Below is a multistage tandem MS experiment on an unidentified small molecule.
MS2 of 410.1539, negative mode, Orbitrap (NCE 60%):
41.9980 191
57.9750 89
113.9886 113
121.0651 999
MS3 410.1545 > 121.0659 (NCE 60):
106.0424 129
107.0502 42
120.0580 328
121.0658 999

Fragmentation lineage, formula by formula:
C22H24N3O3S- -(C14H15N3O2S)-> C8H9O-
Q: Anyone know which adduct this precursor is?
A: [M-H]-
Q: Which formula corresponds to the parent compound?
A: C22H25N3O3S
Q: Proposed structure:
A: Cc1cc(C)c(NC(=O)CSc2nnc(COc3c(C)cccc3C)o2)c(C)c1
